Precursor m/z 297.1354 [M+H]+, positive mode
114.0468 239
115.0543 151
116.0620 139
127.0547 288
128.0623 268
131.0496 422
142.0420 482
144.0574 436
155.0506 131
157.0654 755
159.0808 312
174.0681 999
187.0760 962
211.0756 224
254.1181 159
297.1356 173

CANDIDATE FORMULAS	C9H16N10S (+0.4 ppm), C8H18ClFN8O (+1.7 ppm), C16H16N4O2 (+2.7 ppm), C12H24O6S (-4.2 ppm), C9H21FN6S2 (+9.5 ppm); 29 CHNOPSFCl formulas within 10 ppm
FORMULA	C16H16N4O2
FRAGMENTS	187.0760 C12H11O2+; 159.0808 C11H11O+; 157.0654 C11H9O+; 131.0496 C9H7O+; 128.0623 C10H8+; 127.0547 C10H7+; 115.0543 C9H7+; 114.0468 C9H6+
SMILES	COc1ccc2ccc(OCc3nnnn3C3CC3)cc2c1
INSTRUMENT	Bruker timsTOF Pro 2
COLLISION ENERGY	20/40/60 eV combined
CCS	173.6
